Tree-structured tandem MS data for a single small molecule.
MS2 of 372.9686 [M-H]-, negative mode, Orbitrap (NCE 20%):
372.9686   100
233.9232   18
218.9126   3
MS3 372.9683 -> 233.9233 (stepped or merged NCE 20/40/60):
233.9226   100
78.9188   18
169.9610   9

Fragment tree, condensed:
C13H14BrN2O2S2- -(C7H9NS)-> C6H5BrNO2S-
1. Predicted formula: C13H15BrN2O2S2
2. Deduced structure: Cc1nc(C)c(CCNS(=O)(=O)c2ccc(Br)cc2)s1
